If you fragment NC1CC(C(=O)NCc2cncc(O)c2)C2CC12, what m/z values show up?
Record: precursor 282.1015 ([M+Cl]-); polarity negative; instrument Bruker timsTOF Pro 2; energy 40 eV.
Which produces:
strong (>30%): 246.127 [C13H16N3O2-] 139.087 [C7H11N2O-]
medium (5-30%): 227.084 143.061 [C9H7N2-] 138.056 94.029 [C5H4NO-]
